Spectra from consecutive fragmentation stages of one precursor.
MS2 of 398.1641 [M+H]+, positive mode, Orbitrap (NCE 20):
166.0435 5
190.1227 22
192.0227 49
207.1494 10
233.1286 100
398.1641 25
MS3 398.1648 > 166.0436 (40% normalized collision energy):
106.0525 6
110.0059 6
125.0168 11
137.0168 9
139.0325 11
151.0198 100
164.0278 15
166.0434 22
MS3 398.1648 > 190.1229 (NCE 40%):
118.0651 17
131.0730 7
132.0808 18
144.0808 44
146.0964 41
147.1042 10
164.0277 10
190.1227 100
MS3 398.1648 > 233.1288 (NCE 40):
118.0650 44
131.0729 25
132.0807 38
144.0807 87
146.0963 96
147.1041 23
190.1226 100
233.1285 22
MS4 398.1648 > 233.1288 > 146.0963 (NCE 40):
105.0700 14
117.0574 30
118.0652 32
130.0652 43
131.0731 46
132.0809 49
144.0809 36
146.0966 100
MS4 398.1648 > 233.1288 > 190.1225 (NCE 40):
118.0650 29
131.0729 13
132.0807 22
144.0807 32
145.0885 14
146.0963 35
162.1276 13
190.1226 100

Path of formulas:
C20H24N5O2S+ -(C13H16N2O2)-> C7H8N3S+
C20H24N5O2S+ -(C8H8N4OS)-> C12H16NO+
C20H24N5O2S+ -(C7H7N3S)-> C13H17N2O2+ -(C3H5NO2)-> C10H12N+
C20H24N5O2S+ -(C7H7N3S)-> C13H17N2O2+ -(CHNO)-> C12H16NO+
Proposed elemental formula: C20H23N5O2S
Give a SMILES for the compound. CNc1c(C(=O)NCCc2ccccc2N2CCOCC2)sc2nccnc12
